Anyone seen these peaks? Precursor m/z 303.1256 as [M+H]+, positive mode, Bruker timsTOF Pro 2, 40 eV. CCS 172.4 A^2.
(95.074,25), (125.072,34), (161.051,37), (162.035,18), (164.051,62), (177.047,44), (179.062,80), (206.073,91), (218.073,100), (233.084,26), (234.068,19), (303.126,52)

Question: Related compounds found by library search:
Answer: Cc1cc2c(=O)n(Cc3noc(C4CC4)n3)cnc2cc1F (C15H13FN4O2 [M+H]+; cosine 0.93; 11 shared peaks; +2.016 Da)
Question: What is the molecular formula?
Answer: C15H15FN4O2
Question: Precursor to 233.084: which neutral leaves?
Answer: C4H6O
Question: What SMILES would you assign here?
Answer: Cc1cc2c(=O)n(Cc3noc(C(C)C)n3)cnc2cc1F
